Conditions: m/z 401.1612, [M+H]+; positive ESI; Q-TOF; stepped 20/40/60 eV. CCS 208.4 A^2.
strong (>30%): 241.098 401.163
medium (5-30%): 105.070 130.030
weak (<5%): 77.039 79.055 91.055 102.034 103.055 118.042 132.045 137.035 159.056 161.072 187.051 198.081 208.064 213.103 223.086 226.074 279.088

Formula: C23H20N4O3
Fragments: 241.098 C14H13N2O2+; 161.072 C9H9N2O+; 130.030 C8H4NO+; 105.070 C8H9+; 79.055 C6H7+
Groups: amide, benzene ring, pyridine
Smiles: Cc1ccc(Oc2ccc(NC(=O)c3nn(C)c(=O)c4ccccc34)cn2)cc1C
